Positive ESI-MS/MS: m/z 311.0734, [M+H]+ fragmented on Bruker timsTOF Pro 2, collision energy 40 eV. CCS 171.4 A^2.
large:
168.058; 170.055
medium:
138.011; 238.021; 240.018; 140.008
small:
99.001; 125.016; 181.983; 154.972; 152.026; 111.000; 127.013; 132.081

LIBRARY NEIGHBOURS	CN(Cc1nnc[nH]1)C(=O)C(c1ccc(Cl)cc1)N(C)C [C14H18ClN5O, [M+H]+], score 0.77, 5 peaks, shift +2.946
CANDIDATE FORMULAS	C6H14F4N6S2 (+1.2 ppm), C13H15ClN4OS (+2.0 ppm), C12H17Cl2FN2O2 (+3.3 ppm), C14H16ClN2O2P (+7.5 ppm); 70 CHNOPSFCl formulas within 10 ppm
FORMULA	C13H15ClN4OS
FRAGMENTS	238.021 C10H9ClN3S+; 168.058 C9H11ClN+; 138.011 C7H5ClN+; 99.001 C3H3N2S+
RDBE	8
SMILES	Cc1nnc(NC(=O)C(c2ccc(Cl)cc2)N(C)C)s1
